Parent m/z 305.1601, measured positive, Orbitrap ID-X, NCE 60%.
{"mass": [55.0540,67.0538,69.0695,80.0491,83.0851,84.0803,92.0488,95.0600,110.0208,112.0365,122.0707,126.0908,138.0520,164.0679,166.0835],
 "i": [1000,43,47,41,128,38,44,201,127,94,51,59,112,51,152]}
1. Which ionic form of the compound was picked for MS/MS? [M+H]+
2. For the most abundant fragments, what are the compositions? 164.0679 C7H8N4O+; 126.0908 C7H12NO+; 122.0707 C6H8N3+; 95.0600 C5H7N2+; 92.0488 C6H6N+; 83.0851 C6H11+; 69.0695 C5H9+; 55.0540 C4H7+
3. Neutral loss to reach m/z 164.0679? C8H13O2
4. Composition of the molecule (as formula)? C15H20N4O3
5. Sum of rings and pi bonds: 8
6. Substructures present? amide; piperidine; pyrimidine
7. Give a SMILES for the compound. CC1CCN(C(=O)C(=O)N2CCc3c(nc[nH]c3=O)C2)CC1
